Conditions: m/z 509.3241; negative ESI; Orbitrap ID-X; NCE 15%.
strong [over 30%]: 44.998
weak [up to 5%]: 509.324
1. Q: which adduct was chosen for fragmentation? [M+HCOO]-
2. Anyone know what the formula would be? C27H40N6O
3. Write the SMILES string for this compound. CCCNc1cc(N2CCC(CCC(=O)NC3CCN(Cc4ccccc4)CC3)CC2)ncn1
